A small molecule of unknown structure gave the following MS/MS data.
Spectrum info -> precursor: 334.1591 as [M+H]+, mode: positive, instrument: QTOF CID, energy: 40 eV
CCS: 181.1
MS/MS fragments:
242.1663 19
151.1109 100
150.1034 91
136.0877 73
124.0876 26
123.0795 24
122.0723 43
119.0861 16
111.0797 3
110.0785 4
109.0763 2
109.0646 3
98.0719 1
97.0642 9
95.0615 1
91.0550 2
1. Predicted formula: C17H23N3O2S
2. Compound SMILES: n1(C)c(CS(=O)(=O)Cc2cc(C)ccc2C)nnc1C1CCC1
